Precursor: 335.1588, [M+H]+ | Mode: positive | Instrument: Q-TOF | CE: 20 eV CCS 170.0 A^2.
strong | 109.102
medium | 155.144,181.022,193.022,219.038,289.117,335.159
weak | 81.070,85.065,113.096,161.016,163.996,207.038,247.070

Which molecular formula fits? C15H21F3N2O3. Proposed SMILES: CCOC1CC(NC(=O)c2ncoc2C(F)(F)F)C1(CC)CC.
